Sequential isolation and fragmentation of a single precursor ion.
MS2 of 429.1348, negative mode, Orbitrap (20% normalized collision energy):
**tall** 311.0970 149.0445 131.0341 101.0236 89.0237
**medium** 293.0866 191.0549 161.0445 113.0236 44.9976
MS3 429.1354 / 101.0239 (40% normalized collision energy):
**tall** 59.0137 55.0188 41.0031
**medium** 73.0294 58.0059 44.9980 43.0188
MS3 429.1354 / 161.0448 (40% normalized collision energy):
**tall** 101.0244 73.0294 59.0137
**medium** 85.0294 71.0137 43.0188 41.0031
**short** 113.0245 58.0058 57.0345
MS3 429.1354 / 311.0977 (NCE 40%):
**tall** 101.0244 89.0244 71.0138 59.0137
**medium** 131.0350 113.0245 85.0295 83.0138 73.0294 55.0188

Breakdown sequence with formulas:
C14H25N2O13-, minus C10H20N2O10 gives C4H5O3-
C14H25N2O13-, minus C8H16N2O8 gives C6H9O5-
C14H25N2O13-, minus C3H6N2O3 gives C11H19O10-
- The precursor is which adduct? [M+HCOO]-
- Formula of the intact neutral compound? C13H24N2O11
- What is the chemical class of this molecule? Organooxygen compounds
- Structural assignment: C[N+]([O-])=NCOC1OC(COC2OCC(O)C(O)C2O)C(O)C(O)C1O
- Identity: Macrozamin
- Literature-reported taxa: Cycas revoluta, Cycas media
